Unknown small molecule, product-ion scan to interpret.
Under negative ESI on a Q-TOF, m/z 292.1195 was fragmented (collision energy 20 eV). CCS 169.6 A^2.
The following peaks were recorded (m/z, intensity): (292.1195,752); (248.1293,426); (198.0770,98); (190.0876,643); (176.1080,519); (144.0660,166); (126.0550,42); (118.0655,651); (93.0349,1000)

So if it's [M-H]-, the molecule itself is 292.1195 + 1.0073 = 293.1268 Da.
Candidates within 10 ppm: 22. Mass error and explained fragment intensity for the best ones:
C15H19NO5 +1.5 ppm, 100%
C9H20N5O4P +5.1 ppm, 100%
C8H16FN7O4 +6.8 ppm, 100%
C13H16FN5O2 -6.9 ppm, 100%
Candidate C15H19NO5 preferred (+1.5 ppm, RDBE 7); candidates such as C9H20N5O4P achieve the same coverage only with more heteroatom kinds.
Product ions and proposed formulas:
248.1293 C14H18NO3-, loss of carbon dioxide (CO2)
190.0876 C11H12NO2-, loss of C4H6O3
176.1080 C11H14NO-, loss of C4H4O4
118.0655 C8H8N-, loss of C7H10O5
93.0349 C6H5O-, loss of C9H13NO4
Fragment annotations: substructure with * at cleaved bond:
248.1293 *CC1COCCN1C(=O)C(C)Oc1ccccc1
190.0876 *CCN(*)C(=O)C(C)Oc1ccccc1
93.0349 *Oc1ccccc1
The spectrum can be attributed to 2-[4-(2-phenoxypropanoyl)morpholin-3-yl]acetic acid, C15H19NO5, CC(Oc1ccccc1)C(=O)N1CCOCC1CC(=O)O.
